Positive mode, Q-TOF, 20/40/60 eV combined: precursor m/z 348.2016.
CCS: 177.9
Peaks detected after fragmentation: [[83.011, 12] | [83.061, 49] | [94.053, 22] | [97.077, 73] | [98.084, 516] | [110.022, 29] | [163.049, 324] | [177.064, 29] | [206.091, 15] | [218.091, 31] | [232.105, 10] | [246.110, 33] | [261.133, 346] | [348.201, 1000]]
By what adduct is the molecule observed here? [M+H]+. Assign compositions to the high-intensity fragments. 261.133 C11H16F3N4+, 218.091 C9H11F3N3+, 163.049 C6H6F3N2+, 98.084 C5H10N2+, 97.077 C5H9N2+, 83.061 C4H7N2+. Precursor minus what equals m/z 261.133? C4H9NO. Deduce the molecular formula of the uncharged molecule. C15H24F3N5O. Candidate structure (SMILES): C1CN(CC(=O)NCCC)CCN1Cc1ccn(CC(F)(F)F)n1.
